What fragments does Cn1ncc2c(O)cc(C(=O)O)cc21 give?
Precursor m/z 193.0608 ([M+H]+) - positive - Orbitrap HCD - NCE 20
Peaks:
strong (>30%): 193.0607
medium (5-30%): 149.0707
weak (<5%): 175.0502
